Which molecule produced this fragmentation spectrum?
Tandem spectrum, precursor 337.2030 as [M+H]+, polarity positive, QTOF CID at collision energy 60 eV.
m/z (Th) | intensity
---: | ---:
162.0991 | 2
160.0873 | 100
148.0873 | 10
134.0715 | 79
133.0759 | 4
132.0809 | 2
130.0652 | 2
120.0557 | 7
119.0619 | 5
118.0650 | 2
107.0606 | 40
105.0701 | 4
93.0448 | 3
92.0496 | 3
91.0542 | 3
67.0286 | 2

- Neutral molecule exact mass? 336.1950
- Deduce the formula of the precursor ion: C20H25N4O+
- Main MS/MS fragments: 160.0873 C9H10N3+, 148.0873 C8H10N3+, 134.0715 C7H8N3+, 105.0701 C8H9+, 91.0542 C7H7+
- Assign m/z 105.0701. C8H9+
- The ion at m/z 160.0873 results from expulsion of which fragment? C11H15NO
- Which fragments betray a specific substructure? 91.0542 = benzyl/tropylium
- State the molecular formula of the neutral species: C20H24N4O
- Rings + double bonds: 11
- What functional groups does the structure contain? tertiary amine, benzene ring, morpholine, imidazole, pyrimidine
- SMILES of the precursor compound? Cc1cc(C)n2cc(CN3CC(C)OC(c4ccccc4)C3)nc2n1
